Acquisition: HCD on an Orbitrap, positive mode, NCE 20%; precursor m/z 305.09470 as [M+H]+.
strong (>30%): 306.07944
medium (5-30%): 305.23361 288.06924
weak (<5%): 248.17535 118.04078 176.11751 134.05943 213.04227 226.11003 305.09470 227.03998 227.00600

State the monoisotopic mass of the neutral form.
304.0882
MolecularFormula:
C15H16N2O3S
Which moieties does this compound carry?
amide, sulfone, aniline nitrogen, benzene ring
Which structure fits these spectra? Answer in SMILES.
CS(=O)(=O)c1ccc(NCc2ccc(C(N)=O)cc2)cc1
